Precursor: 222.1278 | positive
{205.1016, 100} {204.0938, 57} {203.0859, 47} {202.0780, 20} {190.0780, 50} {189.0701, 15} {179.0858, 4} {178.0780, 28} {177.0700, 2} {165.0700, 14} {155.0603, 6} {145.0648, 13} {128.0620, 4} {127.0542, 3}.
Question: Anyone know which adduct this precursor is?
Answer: [M+H]+
Question: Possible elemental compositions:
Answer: C16H15N (+0.3 ppm), C6H13F2N7 (+2.1 ppm), C8H19N3O2S (+3.3 ppm), C13H16FNO (-4.8 ppm)
Question: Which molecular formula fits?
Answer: C16H15N
Question: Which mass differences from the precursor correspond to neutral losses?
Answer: H3N (ammonia) to 205.1016
Question: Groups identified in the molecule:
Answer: secondary amine, benzene ring
Question: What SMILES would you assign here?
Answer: CC12NC(Cc3ccccc31)c1ccccc12
Question: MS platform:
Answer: Orbitrap ID-X
Question: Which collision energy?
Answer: NCE 60%
